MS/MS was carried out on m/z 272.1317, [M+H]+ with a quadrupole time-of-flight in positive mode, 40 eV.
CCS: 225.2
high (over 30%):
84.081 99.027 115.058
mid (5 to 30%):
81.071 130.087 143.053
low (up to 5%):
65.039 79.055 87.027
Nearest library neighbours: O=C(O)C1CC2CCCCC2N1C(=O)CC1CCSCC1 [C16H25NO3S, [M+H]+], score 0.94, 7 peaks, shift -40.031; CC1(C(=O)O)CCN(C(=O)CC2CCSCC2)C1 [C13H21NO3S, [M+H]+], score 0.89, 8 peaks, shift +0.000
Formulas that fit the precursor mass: C13H21NO3S (+0.8 ppm), C11H23F2NS2 (+1.6 ppm), C14H14FN5 (+4.1 ppm); 18 CHNOPSFCl formulas within 10 ppm
From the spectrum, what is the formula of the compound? C13H21NO3S
Fragment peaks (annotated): 143.053 C7H11OS+, 130.087 C6H12NO2+, 115.058 C6H11S+, 99.027 C5H7S+, 84.081 C5H10N+, 81.071 C6H9+
Lost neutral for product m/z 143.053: C6H11NO2
Deduced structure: O=C(O)C1CCCCN1C(=O)CC1CCSCC1
